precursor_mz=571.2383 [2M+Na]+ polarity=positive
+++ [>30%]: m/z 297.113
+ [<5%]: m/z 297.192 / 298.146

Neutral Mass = 274.1230
Formula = C14H15FN4O
Instrument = Bruker timsTOF Pro 2
Collision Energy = 40 eV
Ccs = 232.2
